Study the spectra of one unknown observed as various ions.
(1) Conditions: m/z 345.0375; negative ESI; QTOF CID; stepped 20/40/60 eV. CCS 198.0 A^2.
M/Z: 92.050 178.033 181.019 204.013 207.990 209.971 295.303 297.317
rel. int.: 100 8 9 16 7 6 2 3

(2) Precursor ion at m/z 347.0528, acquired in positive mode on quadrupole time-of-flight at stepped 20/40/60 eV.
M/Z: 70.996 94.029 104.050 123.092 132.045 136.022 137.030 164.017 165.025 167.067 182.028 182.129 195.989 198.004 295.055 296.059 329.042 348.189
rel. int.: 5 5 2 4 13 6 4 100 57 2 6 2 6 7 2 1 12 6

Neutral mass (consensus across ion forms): 346.0448 from 345.0375 as [M-H]-, 346.0455 from 347.0528 as [M+H]+
Question: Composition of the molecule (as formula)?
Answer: C16H14N2O3S2
Question: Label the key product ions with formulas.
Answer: from the [M+H]+ precursor, 329.042 C16H13N2O2S2+, 198.004 C8H8NOS2+, 165.025 C8H7NOS+, 164.017 C8H6NOS+, 132.045 C8H6NO+
Question: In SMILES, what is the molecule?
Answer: c1ccoc1-c1nc(CS(=O)CC(=O)Nc2ccccc2)cs1
